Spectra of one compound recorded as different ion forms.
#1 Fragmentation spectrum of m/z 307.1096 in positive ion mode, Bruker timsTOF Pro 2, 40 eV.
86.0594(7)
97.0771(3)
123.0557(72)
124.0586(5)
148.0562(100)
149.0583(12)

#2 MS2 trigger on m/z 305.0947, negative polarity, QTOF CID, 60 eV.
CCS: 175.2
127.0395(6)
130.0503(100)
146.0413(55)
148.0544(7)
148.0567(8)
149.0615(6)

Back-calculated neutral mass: 306.1023 from 307.1096 as [M+H]+; 306.1020 from 305.0947 as [M-H]-.
FORMULA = C15H15FN2O4
FRAGMENTS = from the [M+H]+ precursor, 148.0562 C9H7FN+; 86.0594 C4H8NO+
SMILES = O=C(Cc1c[nH]c2cc(F)ccc12)NC1(C(=O)O)CCOC1
